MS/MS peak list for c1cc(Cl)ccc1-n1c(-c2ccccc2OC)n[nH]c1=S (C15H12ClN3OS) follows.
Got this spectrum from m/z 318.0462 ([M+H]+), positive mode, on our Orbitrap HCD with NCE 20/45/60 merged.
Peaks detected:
high | 318.0463 [C15H13ClN3OS+]
mid | 134.0599 151.0065 230.0369 302.0155 [C14H9ClN3OS+] 303.0233 [C14H10ClN3OS+]
low | 107.0489 [C7H7O+] 120.0442 125.0024 133.0522 150.0245 152.0134 182.9778 183.9857 244.0407 286.0207 [C14H9ClN3S+]
